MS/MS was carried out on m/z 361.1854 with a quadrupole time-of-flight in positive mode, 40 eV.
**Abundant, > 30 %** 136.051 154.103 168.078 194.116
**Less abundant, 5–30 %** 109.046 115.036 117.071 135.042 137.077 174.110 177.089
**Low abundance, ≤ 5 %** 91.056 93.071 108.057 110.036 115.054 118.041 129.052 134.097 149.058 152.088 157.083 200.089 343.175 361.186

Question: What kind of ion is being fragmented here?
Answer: [M+H]+
Question: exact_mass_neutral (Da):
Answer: 360.1773
Question: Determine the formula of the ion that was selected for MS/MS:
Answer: C16H24F3N4O2+
Question: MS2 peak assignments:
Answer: 194.116 C9H15F3N+, 177.089 C9H12F3+, 174.110 C9H14F2N+, 168.078 C7H10N3O2+, 135.042 C6H6F3+
Question: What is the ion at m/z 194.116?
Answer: C9H15F3N+
Question: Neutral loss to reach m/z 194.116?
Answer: C7H9N3O2
Question: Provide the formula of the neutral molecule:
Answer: C16H23F3N4O2
Question: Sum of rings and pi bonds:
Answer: 6
Question: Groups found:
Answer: methoxy; urea; piperidine; pyrazole; trifluoromethyl
Question: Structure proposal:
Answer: COCCn1ccc(NC(=O)N2CCC(C(F)(F)F)C3(CCC3)C2)n1
Question: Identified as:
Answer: N-[1-(2-methoxyethyl)-1H-pyrazol-3-yl]-9-(trifluoromethyl)-6-azaspiro[3.5]nonane-6-carboxamide
